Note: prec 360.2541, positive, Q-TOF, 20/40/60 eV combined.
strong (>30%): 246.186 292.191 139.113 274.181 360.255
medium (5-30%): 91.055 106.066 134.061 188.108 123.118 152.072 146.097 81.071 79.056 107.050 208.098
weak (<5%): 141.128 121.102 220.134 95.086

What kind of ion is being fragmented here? [M+H]+. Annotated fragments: 292.191 C17H26NO3+, 274.181 C17H24NO2+, 246.186 C16H24NO+, 139.113 C9H15O+, 91.055 C7H7+. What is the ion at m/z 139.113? C9H15O+. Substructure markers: 91.055 = benzyl/tropylium. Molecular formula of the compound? C22H33NO3. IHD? 7. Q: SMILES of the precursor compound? CC(C)(C)C1CC(NC(=O)C(OC2CCCC2)c2ccccc2)CCO1.
